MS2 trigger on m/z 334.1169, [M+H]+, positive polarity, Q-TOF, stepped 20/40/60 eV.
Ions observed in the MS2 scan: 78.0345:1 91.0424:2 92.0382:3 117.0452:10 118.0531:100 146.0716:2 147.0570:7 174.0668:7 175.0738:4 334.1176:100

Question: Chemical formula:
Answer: C17H14F3N3O
Question: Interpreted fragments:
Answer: 174.0668 C9H8N3O+, 147.0570 C8H7N2O+, 117.0452 C7H5N2+
Question: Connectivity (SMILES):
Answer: CN(C(=O)c1ccc2nccn2c1)C(c1ccccc1)C(F)(F)F
